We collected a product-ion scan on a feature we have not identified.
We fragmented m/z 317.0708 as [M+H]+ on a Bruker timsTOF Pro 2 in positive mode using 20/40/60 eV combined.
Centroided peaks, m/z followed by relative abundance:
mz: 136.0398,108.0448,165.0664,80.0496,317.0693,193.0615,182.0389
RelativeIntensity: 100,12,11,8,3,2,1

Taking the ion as [M+H]+, the neutral mass is 317.0708 - 1.0073 = 316.0635 Da.
The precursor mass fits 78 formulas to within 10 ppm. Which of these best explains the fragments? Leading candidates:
C12H6F2N8O +0.8 ppm, 100%
C14H10ClFN6 -1.4 ppm, 100%
C14H12N4O3S +1.6 ppm, 100%
C9H7F3N8O2 -2.8 ppm, 100%
Fragment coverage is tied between C14H12N4O3S and C12H6F2N8O; the assignment is C14H12N4O3S (+1.6 ppm, RDBE 11).
Fragment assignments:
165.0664 C8H9N2O2+, loss of C6H4N2OS
136.0398 C7H6NO2+, loss of C7H7N3OS
108.0448 C6H6NO+, loss of C8H7N3O2S
80.0496 C5H6N+, loss of C9H7N3O3S
Fragment-to-structure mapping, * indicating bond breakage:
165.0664 *CNC(=O)c1ccc(C)[nH]c1=O
136.0398 *C(=O)c1ccc(C)[nH]c1=O
108.0448 *c1ccc(C)[nH]c1=O
Spectrum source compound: [nH]1c(C)ccc(C(=O)NCc2nc(-c3ccsc3)no2)c1=O, C14H12N4O3S.
